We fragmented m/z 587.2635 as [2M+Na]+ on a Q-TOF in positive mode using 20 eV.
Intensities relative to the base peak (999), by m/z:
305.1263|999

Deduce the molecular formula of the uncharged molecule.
C17H18N2O2
What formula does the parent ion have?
C34H36N4NaO4+
